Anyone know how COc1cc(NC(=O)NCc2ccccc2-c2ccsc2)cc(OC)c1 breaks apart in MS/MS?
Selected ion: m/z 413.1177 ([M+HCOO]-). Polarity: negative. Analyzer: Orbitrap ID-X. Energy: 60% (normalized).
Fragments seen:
44.998 / 1.00 | 137.047 / 0.71 | 152.071 / 0.79 | 186.037 / 0.04 [C11H8NS-]
